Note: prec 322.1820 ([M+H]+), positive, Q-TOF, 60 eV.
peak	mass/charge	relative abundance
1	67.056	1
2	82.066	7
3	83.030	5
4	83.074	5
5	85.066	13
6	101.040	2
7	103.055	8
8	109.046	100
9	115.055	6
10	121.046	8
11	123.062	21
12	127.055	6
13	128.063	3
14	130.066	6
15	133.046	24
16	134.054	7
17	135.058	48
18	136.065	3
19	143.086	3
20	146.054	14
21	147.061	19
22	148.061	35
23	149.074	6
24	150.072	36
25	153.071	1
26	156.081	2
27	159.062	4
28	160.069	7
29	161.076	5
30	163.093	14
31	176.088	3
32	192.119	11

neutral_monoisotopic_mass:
321.1740
Which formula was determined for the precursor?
C18H25FNO3+
Can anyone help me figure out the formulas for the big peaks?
150.072 C9H9FN+; 133.046 C9H6F+; 109.046 C7H6F+
Which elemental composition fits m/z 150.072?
C9H9FN+
m/z 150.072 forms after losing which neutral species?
C9H16O3
Diagnostic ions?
109.046 = fluorobenzyl
What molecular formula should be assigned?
C18H24FNO3
What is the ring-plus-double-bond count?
7
Does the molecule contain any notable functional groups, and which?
amide, alcohol, benzene ring, piperidine, aryl fluoride
Annotation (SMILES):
O=C(C1CCCOC1)N1CCC(O)(Cc2ccccc2F)CC1
